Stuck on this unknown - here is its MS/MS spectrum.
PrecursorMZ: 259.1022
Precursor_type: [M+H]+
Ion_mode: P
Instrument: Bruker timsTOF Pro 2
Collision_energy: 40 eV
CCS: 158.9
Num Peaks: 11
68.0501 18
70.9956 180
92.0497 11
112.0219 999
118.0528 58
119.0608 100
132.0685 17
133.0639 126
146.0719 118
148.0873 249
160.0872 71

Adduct [M+H]+ -> M = 259.1022 - 1.0073 = 258.0949 Da
Only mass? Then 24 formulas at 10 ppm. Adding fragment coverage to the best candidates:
C10H15FN4OS -0.5 ppm, 100%
C12H19ClN2S -3.2 ppm, 100%
C13H14N4S +3.9 ppm, 100%
C10H12F2N4O2 +8.1 ppm, 100%
C10H18N4S2 -9.2 ppm, 90%
Parsimony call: C13H14N4S (+3.9 ppm, RDBE 9) beats C12H19ClN2S, which covers the fragments equally but needs more heteroatom kinds.
Peak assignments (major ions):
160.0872 C9H10N3+, loss of C4H5NS
148.0873 C8H10N3+, loss of C5H5NS
146.0719 C8H8N3+, loss of C5H7NS
133.0639 C7H7N3+, loss of C6H8NS
119.0608 C7H7N2+, loss of C6H8N2S
118.0528 C7H6N2+, loss of C6H9N2S
112.0219 C5H6NS+, loss of C8H9N3
Fragments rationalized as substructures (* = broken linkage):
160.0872 *CN(C)c1nc2ccccc2[nH]1
148.0873 *N(C)c1nc2ccccc2[nH]1
146.0719 *N(C)c1nc2ccccc2[nH]1
133.0639 *N(*)c1nc2ccccc2[nH]1
Note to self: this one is Cc1ncc(CN(C)c2nc3ccccc3[nH]2)s1, C13H14N4S.
